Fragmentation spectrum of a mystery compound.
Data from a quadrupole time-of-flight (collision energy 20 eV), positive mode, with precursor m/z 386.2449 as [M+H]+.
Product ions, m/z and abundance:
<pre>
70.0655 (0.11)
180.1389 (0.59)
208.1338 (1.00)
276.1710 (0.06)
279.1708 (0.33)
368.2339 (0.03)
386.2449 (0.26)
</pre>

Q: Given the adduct [M+H]+, what is the neutral mass? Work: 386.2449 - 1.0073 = 385.2376 Da.
Of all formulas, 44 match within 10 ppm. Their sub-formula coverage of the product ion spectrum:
C19H32FN3O4 -0.2 ppm, 96%
C22H31N3O3 +2.8 ppm, 100%
C17H32ClN7O +5.0 ppm, 100%
C16H32N7O2P +5.5 ppm, 100%
Candidate C22H31N3O3 preferred (+2.8 ppm, RDBE 9); candidates such as C17H32ClN7O achieve the same coverage only with more heteroatom kinds.
Formulas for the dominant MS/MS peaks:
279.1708 C15H23N2O3+, loss of C7H9N
276.1710 C15H22N3O2+, loss of C7H10O
208.1338 C12H18NO2+, loss of C10H14N2O
180.1389 C11H18NO+, loss of C11H14N2O2
70.0655 C4H8N+, loss of C18H24N2O3; pyrrolinium (proline/pyrrolidine immonium)
Fragments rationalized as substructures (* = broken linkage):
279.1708 *C(=O)CCNC(=O)C1CCCN1C(=O)C1CCCCC1
276.1710 *N1CCCC1C(=O)NCCC(=O)N(C)c1ccccc1
208.1338 *C(=O)C1CCCN1C(=O)C1CCCCC1
180.1389 *C1CCCN1C(=O)C1CCCCC1
Matched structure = 3-[(1-cyclohexanecarbonylpyrrolidin-2-yl)formamido]-N-methyl-N-phenylpropanamide, C22H31N3O3, CN(C(=O)CCNC(=O)C1CCCN1C(=O)C1CCCCC1)c1ccccc1
Stereo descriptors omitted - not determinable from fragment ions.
